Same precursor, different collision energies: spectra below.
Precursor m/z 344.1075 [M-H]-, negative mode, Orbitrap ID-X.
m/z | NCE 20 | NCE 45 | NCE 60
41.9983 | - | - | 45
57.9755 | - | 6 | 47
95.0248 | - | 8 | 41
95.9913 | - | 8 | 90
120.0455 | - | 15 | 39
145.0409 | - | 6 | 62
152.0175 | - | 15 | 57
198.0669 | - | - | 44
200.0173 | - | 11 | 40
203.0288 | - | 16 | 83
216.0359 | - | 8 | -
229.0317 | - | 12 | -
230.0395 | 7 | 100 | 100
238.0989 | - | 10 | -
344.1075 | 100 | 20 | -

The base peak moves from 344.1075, C17H18N3O3S-, at the lowest energy to 230.0395, C11H8N3OS-, at the highest.
Deduce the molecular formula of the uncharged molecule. C17H19N3O3S
In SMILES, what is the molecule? CCOC(=O)CCCSc1ccc(NC(=O)c2ccccc2)nn1
